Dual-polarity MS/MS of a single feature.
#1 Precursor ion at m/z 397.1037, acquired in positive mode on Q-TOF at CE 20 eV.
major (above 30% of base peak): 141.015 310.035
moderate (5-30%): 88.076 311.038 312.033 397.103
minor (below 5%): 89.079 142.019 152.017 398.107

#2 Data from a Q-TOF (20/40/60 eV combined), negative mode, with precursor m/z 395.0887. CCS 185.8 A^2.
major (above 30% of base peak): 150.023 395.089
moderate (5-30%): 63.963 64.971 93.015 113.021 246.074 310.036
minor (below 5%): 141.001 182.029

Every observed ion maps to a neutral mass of 396.0964 from 397.1037 as [M+H]+; 396.0960 from 395.0887 as [M-H]-.
formula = C18H18F2N2O4S
fragments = from the [M-H]- precursor, 310.036 C14H10F2NO3S-; 246.074 C14H10F2NO-; 150.023 C4H8NO3S-; 113.021 C6H3F2-; 64.971 HO2S-
smiles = O=C(NCc1ccccc1S(=O)(=O)N1CCOCC1)c1cc(F)cc(F)c1
